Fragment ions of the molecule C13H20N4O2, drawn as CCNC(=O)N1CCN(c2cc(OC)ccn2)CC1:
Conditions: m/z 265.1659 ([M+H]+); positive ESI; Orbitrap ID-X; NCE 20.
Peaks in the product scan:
major [>30%]: 194.129 [C10H16N3O+] | moderate [5-30%]: 151.087 [C8H11N2O+]	220.108 [C11H14N3O2+]	265.166 [C13H21N4O2+]
